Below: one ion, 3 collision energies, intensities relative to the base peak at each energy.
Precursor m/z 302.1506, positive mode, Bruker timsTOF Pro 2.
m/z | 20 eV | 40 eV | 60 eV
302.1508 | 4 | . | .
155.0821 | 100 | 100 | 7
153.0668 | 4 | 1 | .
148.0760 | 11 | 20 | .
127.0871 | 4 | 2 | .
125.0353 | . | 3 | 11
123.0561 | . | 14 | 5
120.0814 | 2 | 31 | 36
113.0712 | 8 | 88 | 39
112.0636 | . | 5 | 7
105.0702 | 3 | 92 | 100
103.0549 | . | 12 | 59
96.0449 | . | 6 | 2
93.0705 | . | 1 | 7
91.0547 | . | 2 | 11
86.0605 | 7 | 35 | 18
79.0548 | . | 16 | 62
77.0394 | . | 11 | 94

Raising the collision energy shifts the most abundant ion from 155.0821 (C7H11N2O2+) to 105.0702 (C8H9+).
{"adduct": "[M+H]+", "formula": "C16H19N3O3", "smiles": "c1cc(C)cc(NC(=O)C(=O)N(C)c2c(C)noc2C)c1C"}
